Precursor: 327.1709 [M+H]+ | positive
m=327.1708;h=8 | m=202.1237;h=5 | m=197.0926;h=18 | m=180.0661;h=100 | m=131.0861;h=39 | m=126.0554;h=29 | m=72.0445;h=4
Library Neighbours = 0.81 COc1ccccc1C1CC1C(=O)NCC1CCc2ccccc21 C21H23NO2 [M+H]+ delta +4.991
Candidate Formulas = C11H24ClFN6O2 (+0.9 ppm), C19H22N2O3 (+1.8 ppm), C11H26N4O5S (+3.8 ppm), C13H24F2N2O5 (-5.2 ppm); 38 CHNOPSFCl formulas within 10 ppm
Formula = C19H22N2O3
Fragments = 202.1237 C13H16NO+; 197.0926 C9H13N2O3+; 180.0661 C9H10NO3+; 131.0861 C10H11+; 126.0554 C6H8NO2+; 72.0445 C3H6NO+
Smiles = Cc1cc(O)cc(=O)n1CCC(=O)NC1c2ccccc2CC1C
Instrument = Bruker timsTOF Pro 2
Collision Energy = 20 eV
Ccs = 183.3
